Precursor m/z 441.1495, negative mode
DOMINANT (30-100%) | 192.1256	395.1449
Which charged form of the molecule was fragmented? [M+HCOO]-
Assigned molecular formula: C17H19F3N6O2
Detected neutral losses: CH2O2 (formic acid from the adduct) to 395.1449
Structure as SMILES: CN1CCN(c2cc(NC(=O)Nc3ccc(OC(F)(F)F)cc3)ncn2)CC1
Which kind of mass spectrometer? Orbitrap ID-X
Which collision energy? NCE 15%
